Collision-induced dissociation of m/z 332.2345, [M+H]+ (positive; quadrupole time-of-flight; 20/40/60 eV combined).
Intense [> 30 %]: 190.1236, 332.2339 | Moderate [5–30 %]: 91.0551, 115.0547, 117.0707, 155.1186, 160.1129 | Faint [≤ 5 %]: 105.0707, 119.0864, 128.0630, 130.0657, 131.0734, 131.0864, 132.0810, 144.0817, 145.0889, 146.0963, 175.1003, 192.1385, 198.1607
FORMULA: C19H29N3O2
SMILES: CN1CCN(C(=O)CCN2CCOC(C)(c3ccccc3)C2)CC1
